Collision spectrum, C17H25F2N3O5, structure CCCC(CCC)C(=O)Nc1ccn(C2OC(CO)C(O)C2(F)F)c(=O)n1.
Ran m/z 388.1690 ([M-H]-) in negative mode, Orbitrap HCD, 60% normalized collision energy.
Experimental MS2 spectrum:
{"peaks": [[41.9981,51,"CNO-"],[96.0251,6],[109.0203,100],[110.0356,7,"C4H4N3O-"],[119.0247,9,"C6H3N2O-"],[156.0120,4],[191.1186,22],[193.1341,5]]}
